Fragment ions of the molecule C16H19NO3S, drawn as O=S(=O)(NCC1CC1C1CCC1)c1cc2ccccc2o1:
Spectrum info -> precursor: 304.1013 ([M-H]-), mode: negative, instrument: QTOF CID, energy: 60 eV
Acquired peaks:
Big peaks [over 30%]: m/z 117.035
Mid-size peaks [5 to 30%]: m/z 63.963 / 64.971 / 131.037
